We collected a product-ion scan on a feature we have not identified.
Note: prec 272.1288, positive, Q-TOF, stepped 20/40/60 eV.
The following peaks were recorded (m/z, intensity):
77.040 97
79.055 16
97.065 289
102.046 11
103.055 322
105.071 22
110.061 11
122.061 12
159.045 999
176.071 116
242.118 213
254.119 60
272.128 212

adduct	[M+H-H2O]+
neutral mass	289.1314
precursor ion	C16H18NO3+
fragments	254.119 C16H16NO2+; 242.118 C15H16NO2+; 176.071 C10H10NO2+; 159.045 C10H7O2+; 103.055 C8H7+; 97.065 C6H9O+; 77.040 C6H5+
neutral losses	H2O (water) to 254.119; CH2O (formaldehyde) to 242.118
diagnostic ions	77.040 = phenyl
formula	C16H19NO4
rdbe	8
groups	amide; alcohol; benzene ring; furan
smiles	Cc1ccc2oc(C(=O)NCC3(O)CCOCC3)cc2c1
